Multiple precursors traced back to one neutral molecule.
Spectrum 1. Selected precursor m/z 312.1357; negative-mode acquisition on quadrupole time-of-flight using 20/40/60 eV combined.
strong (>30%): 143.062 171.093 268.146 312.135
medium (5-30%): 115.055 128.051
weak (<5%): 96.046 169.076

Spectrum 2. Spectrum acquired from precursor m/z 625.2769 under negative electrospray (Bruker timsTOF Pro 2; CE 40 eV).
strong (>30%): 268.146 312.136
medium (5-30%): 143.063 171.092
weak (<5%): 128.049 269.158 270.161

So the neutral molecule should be 313.1430 from 312.1357 as [M-H]-, 313.1421 from 625.2769 as [2M-H]-.
Question: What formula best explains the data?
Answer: C17H19N3O3
Question: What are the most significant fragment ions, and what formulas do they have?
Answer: from the [M-H]- precursor, 268.146 C16H18N3O-, 171.093 C11H11N2-, 143.062 C9H7N2-, 128.051 C9H6N-, 96.046 C5H6NO-
Question: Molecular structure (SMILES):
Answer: CCn1ncc(C(=O)N2CC(C)(C(=O)O)C2)c1-c1ccccc1
